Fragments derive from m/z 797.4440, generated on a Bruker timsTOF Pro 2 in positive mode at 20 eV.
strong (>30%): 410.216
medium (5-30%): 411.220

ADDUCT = [2M+Na]+
FORMULA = C20H29N5O3
FRAGMENTS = 410.216 C20H29N5NaO3+
